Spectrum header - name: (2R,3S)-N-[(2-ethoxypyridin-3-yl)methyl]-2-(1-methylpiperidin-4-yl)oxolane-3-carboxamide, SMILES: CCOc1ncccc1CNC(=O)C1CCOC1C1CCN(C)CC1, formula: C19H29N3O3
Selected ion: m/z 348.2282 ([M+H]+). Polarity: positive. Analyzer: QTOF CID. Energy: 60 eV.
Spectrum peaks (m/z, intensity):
>30%: [80.0503 [C5H6N+]	108.0449 [C6H6NO+]]
5-30%: [78.0346 [C5H4N+]	92.0503 [C6H6N+]	110.0974 [C7H12N+]	136.0763 [C8H10NO+]]
<5%: [91.0550 [C7H7+]	109.0886 [C7H11N+]]
